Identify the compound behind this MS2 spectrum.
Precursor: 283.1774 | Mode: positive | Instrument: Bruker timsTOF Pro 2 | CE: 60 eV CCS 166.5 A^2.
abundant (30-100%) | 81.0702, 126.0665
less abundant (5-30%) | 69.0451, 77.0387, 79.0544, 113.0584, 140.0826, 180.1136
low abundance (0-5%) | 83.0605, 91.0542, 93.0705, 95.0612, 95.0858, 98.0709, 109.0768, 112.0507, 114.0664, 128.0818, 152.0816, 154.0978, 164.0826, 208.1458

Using [M+H]+, the arithmetic 283.1774 - 1.0073 gives 282.1701 Da for M.
My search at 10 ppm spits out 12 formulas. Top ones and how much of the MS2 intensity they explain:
C11H27N2O4P -2.6 ppm, 62%
C13H22N4O3 +3.3 ppm, 100%
C11H19FN8 -5.5 ppm, 96%
C13H22F4N2 -6.3 ppm, 81%
C8H20F2N8O -9.5 ppm, 34%
Annotation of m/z 140.0826 as C6H10N3O+ requires C13H22N4O3; C11H19FN8 cannot supply it.
Selected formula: C13H22N4O3 (error +3.3 ppm, RDBE 5).
Proposed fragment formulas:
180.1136 C9H14N3O+, loss of C4H9NO2
140.0826 C6H10N3O+, loss of C7H13NO2
126.0665 C5H8N3O+, loss of C8H15NO2
113.0584 C6H9O2+, loss of C7H14N4O
81.0702 C6H9+, loss of C7H14N4O3
79.0544 C6H7+, loss of C7H16N4O3
77.0387 C6H5+, loss of C7H18N4O3
Fragmentation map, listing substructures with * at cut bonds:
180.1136 *CCCC(*)Cc1nn(C)c(=O)n1C
140.0826 *C(*)Cc1nn(C)c(=O)n1C
126.0665 *Cc1nn(C)c(=O)n1C
81.0702 *C1CCCCC1*
Confirmed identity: N-[(1R,2R)-2-[(1,4-dimethyl-5-oxo-4,5-dihydro-1H-1,2,4-triazol-3-yl)methyl]cyclohexyl]-2-hydroxyacetamide, C13H22N4O3, Cn1nc(CC2CCCCC2NC(=O)CO)n(C)c1=O
